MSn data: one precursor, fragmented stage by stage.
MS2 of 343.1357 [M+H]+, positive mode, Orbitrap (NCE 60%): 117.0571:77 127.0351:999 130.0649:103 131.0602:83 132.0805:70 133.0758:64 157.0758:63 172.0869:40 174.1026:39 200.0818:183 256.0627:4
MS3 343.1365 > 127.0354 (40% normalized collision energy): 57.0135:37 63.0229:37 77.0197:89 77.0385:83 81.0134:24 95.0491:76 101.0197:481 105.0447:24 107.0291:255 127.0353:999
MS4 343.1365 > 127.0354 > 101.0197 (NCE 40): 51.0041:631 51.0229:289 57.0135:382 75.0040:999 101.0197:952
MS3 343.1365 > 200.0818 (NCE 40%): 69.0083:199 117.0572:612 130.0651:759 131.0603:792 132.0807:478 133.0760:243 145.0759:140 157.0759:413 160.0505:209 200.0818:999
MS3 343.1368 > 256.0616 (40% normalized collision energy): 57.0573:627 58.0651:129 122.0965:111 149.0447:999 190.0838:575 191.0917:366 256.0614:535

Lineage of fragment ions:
C18H17F2N4O+ -(C11H12N4O)-> C7H5F2+ -(C2H2)-> C5H3F2+
C18H17F2N4O+ -(C7H7F2N)-> C11H10N3O+
- Assigned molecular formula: C18H16F2N4O
- Give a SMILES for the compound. Cc1cc(NC(=O)NCc2ccc(F)c(F)c2)nn1-c1ccccc1
- Title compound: 1-[(3,4-difluorophenyl)methyl]-3-(5-methyl-1-phenyl-1H-pyrazol-3-yl)urea
